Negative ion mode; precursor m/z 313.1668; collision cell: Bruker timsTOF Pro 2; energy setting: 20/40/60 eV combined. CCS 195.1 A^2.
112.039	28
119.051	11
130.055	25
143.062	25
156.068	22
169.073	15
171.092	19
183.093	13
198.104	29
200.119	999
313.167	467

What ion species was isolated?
[M-H]-
Proposed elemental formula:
C17H22N4O2
Functional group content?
amide; benzene ring; piperidine; imidazole
Annotated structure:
CCC(=O)NCC(=O)N1CCC(c2nc3ccccc3[nH]2)CC1
Molecule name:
N-{2-[4-(1H-1,3-benzodiazol-2-yl)piperidin-1-yl]-2-oxoethyl}propanamide
